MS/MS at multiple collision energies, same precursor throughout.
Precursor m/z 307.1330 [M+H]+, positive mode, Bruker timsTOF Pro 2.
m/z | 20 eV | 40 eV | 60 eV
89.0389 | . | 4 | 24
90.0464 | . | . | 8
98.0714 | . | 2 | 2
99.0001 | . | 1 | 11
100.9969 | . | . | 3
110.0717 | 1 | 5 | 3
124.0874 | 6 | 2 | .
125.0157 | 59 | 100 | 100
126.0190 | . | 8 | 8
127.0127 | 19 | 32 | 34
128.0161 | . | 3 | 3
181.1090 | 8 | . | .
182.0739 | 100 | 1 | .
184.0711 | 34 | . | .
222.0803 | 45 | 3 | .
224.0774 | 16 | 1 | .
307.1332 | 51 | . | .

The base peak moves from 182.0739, C10H13ClN+, at the lowest energy to 125.0157, C7H6Cl+, at the highest.
{"fragments": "182.0739 C10H13ClN+; 125.0157 C7H6Cl+; 89.0389 C7H5+", "formula": "C15H19ClN4O", "smiles": "c1cc(NC(=O)CN(CC)Cc2ccc(Cl)cc2)nn1C", "name": "2-{[(4-chlorophenyl)methyl](ethyl)amino}-N-(1-methyl-1H-pyrazol-3-yl)acetamide"}
